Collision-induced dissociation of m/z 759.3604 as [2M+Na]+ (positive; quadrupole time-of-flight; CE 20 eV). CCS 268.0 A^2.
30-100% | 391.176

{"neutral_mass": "368.1848", "formula": "C20H24N4O3"}
